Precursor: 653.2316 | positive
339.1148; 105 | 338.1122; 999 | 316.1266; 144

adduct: [2M+Na]+
formula: C16H17N3O4
fragments: 338.1122 C16H17N3NaO4+
instrument: Bruker timsTOF Pro 2
collision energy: 40 eV
ccs: 234.4
